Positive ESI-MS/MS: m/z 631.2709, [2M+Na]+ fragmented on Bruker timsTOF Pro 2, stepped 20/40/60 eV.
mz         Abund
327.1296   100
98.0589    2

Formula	C14H19F3N2O2
Groups	alcohol, urea, benzene ring, trifluoromethyl
Smiles	CC(Cc1ccccc1C(F)(F)F)NC(=O)N(C)CCO
